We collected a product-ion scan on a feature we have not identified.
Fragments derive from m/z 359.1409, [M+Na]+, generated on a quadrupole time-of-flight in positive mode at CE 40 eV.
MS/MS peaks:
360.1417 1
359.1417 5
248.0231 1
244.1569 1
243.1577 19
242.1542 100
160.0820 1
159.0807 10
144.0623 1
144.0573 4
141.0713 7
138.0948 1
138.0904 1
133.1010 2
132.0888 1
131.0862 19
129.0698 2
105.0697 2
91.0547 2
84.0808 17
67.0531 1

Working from [M+Na]+: M = 359.1409 - 22.9892 = 336.1517 Da.
Taking C17H24N2O3S from the 50 candidates at 10 ppm (+2.7 ppm error, RDBE 7).
Diagnostic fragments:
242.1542 C16H20NO+, loss of CH4NNaO2S
159.0807 C11H11O+, loss of C6H13N2NaO2S
144.0573 C10H8O+, loss of C7H16N2NaO2S
131.0862 C10H11+, loss of C7H13N2NaO3S
84.0808 C5H10N+, loss of C12H14NNaO3S
Pieces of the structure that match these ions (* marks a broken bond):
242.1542 *CC1CCCN1C(=O)C1CC1c1ccccc1C
159.0807 *C(=O)C1CC1c1ccccc1C
144.0573 *C(=O)C1CC1c1ccccc1*
131.0862 *C1CC1c1ccccc1C
Conclusion: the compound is CNS(=O)(=O)CC1CCCN1C(=O)C1CC1c1ccccc1C, formula C17H24N2O3S.
